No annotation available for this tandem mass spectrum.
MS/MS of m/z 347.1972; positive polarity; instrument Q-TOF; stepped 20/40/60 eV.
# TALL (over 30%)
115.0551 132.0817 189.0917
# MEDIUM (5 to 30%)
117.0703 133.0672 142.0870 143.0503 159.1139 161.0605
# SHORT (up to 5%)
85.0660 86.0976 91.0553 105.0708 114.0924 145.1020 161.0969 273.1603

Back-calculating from [M+H]+, 347.1972 - 1.0073 yields a neutral mass of 346.1899 Da.
38 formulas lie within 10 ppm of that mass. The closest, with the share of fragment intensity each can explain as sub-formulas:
C19H26N2O4 +1.9 ppm, 92%
C17H23FN6O -5.2 ppm, 91%
C19H27ClN4 -7.2 ppm, 86%
C15H22N8O2 +9.7 ppm, 92%
C24H26O2 -9.7 ppm, 68%
Product-ion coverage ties C19H26N2O4 with C15H22N8O2; formula assigned as C19H26N2O4 (+1.9 ppm, RDBE 8).
Fragment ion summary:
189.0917 C12H13O2+, loss of C7H14N2O2
161.0605 C10H9O2+, loss of C9H18N2O2
159.1139 C7H15N2O2+, loss of C12H12O2
143.0503 C10H7O+, loss of C9H20N2O3
142.0870 C7H12NO2+, loss of C12H15NO2
133.0672 C9H9O+, loss of C10H18N2O3
132.0817 C9H10N+, loss of C10H17NO4
117.0703 C9H9+, loss of C10H18N2O4
115.0551 C9H7+, loss of C10H20N2O4
Which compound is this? ethyl 1-[2-(2-methylbutanamido)acetamido]-2,3-dihydro-1H-indene-1-carboxylate, C19H26N2O4, SMILES CCOC(=O)C1(NC(=O)CNC(=O)C(C)CC)CCc2ccccc21.
